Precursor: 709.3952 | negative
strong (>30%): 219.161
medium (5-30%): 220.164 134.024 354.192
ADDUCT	[2M-H]-
FORMULA	C19H25N5O2
FRAGMENTS	354.192 C19H24N5O2-, 219.161 C12H19N4-, 134.024 C7H4NO2-
SMILES	CC(C)c1n[nH]c(C2CN(C(=O)Cc3ccc(=O)[nH]c3)CC2C2CC2)n1
INSTRUMENT	Bruker timsTOF Pro 2
COLLISION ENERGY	60 eV
CCS	267.8
